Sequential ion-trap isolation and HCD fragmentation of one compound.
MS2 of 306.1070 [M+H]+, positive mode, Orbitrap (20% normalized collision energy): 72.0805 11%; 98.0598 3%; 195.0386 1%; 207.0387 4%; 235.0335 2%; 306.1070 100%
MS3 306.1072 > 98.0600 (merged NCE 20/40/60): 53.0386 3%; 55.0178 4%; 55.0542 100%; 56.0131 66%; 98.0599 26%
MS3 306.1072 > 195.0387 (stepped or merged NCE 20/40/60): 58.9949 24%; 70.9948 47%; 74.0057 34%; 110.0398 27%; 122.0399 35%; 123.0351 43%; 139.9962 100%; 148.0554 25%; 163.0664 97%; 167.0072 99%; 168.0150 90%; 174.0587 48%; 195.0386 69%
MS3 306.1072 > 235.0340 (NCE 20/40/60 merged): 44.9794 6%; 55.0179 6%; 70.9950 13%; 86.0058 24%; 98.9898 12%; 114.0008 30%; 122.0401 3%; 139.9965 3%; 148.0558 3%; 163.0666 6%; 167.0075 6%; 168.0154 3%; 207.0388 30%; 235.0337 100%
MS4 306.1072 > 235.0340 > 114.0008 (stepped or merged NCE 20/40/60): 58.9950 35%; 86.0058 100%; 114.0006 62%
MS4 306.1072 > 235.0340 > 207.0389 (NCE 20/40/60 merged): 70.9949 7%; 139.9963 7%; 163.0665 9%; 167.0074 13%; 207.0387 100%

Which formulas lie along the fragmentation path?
C15H17FN3OS+ -(C10H9FN2S)-> C5H8NO+
C15H17FN3OS+ -(C6H9NO)-> C9H8FN2S+
C15H17FN3OS+ -(C4H9N)-> C11H8FN2OS+ -(CO)-> C10H8FN2S+
{"formula": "C15H16FN3OS", "smiles": "c1cc(Nc2nc(CC(=O)N3CCCC3)cs2)ccc1F"}
